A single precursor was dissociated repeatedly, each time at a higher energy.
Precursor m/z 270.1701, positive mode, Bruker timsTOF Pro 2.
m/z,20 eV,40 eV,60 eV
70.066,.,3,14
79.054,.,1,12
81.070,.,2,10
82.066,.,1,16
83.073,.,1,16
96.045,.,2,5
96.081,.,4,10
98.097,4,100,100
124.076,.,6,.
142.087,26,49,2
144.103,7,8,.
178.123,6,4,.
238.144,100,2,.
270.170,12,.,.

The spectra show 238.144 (C13H20NO3+) as the strongest signal at low energy, with 98.097 (C6H12N+) taking its place at high energy.
Adduct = [M+H]+
Fragments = 238.144 C13H20NO3+, 142.087 C7H12NO2+, 98.097 C6H12N+, 96.081 C6H10N+, 83.073 C5H9N+, 82.066 C5H8N+, 81.070 C6H9+, 79.054 C6H7+
Formula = C14H23NO4
Smiles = COC1(CC(=O)N2CCCC(C)(C(=O)O)C2)CCC1
Name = 1-[2-(1-methoxycyclobutyl)acetyl]-3-methylpiperidine-3-carboxylic acid
